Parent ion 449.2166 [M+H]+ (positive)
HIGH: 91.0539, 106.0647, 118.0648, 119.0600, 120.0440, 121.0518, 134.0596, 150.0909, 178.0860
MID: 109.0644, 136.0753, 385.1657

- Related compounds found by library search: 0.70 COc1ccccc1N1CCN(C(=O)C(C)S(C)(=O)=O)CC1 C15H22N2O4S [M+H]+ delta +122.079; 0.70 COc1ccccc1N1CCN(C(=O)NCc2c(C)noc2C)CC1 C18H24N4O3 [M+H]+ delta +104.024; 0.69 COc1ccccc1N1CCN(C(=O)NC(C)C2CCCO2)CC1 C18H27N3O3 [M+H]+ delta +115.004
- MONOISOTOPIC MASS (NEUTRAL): 448.2111
- Candidate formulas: C16H27F3N10S (+0.1 ppm), C25H36O3S2 (-2.8 ppm), C17H38ClFN4O2S2 (-3.5 ppm), C25H28N4O4 (-3.9 ppm); 83 CHNOPSFCl formulas within 5 ppm
- What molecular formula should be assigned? C25H28N4O4
- Functional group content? ester, methoxy, aniline nitrogen, benzene ring, piperazine
- Annotated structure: CCOC(=O)c1nn(-c2ccc(C)cc2)c(=O)cc1N1CCN(c2ccccc2OC)CC1
- Which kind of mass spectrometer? Orbitrap ID-X
- Energy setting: NCE 60%
